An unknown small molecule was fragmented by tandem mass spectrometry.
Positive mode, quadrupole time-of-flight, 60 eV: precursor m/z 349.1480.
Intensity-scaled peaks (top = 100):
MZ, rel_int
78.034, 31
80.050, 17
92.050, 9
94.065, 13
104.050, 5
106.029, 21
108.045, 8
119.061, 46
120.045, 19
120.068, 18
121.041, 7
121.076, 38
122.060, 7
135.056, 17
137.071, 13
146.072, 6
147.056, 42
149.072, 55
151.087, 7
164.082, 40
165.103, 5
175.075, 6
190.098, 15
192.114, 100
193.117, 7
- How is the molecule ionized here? [M+H]+
- Proposed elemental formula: C17H18F2N4O2
- Molecular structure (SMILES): CCNC(=O)c1ccc(N(C)CC(=O)Nc2cc(F)cc(F)c2)nc1
